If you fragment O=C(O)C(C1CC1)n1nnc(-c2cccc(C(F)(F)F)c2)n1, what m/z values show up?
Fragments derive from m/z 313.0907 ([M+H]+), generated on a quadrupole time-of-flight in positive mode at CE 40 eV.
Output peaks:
Ion m/z,height,ion
71.0500,0.05,C4H7O+
81.0343,0.03,
99.0445,0.09,C5H7O2+
109.0452,0.07,C7H6F+
145.0266,0.08,C7H4F3+
158.0344,0.08,
159.0418,0.05,
172.0374,1.00,
173.0331,0.14,
187.0484,0.10,
215.0545,0.23,C8H6F3N4+
267.0752,0.05,
